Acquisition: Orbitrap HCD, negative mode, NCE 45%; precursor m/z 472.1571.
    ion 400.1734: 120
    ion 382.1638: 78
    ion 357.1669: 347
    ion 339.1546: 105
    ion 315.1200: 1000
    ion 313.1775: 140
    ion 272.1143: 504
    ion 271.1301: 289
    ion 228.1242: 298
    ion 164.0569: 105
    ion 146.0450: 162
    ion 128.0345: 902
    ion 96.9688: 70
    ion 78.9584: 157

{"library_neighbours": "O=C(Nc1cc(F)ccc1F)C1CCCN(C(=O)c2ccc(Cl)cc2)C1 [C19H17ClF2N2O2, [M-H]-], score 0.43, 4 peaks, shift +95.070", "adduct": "[M-H]-", "formula": "C20H23N7O7", "fragments": "400.1734 C18H22N7O4-, 382.1638 C18H20N7O3-, 357.1669 C17H21N6O3-, 146.0450 C5H8NO4-, 128.0345 C5H6NO3-", "smiles": "Nc1nc(=O)c2c([nH]1)NCC(CNc1ccc(C(=O)NC(CCC(=O)O)C(=O)O)cc1)N2C=O", "name": "Calcium levofolinate"}
